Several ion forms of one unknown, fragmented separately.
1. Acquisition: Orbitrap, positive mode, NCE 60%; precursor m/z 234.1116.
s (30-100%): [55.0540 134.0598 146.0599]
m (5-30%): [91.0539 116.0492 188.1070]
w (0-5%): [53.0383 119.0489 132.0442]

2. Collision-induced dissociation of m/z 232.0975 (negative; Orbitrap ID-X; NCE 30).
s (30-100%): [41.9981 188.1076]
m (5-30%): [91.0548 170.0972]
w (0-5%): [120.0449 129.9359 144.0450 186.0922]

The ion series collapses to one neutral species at 233.1043 from 234.1116 as [M+H]+; 233.1048 from 232.0975 as [M-H]-.
FORMULA	C13H15NO3
FRAGMENTS	from the [M-H]- precursor, 188.1076 C12H14NO-, 186.0922 C12H12NO-, 170.0972 C12H12N-, 91.0548 C7H7-, 41.9981 CNO-
SMILES	CC(C)C(C(=O)O)N1Cc2ccccc2C1=O
NAME	(2R)-3-methyl-2-(1-oxo-2,3-dihydro-1H-isoindol-2-yl)butanoic acid
REPORTED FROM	Hericium erinaceus
